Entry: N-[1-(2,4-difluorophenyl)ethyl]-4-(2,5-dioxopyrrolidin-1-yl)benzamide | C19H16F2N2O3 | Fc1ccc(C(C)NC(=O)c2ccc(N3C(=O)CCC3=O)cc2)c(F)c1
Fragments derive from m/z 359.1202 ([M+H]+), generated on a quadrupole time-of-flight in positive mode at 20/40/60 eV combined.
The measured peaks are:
75.0232|4
92.0500|2
94.0655|2
101.0390|30
120.0446|8
121.0453|28
129.0450|2
132.0448|3
141.0516|100
148.0760|5
176.0711|18
202.0504|17
219.0771|70
359.1204|7
Collision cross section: 189.9
